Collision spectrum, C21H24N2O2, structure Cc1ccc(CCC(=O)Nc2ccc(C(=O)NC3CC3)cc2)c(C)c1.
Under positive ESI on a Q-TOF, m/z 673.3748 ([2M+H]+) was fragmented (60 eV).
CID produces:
91.053 86 C7H7+
119.084 52 C9H11+
120.044 999 C7H6NO+
265.138 48
280.133 927 C18H18NO2+
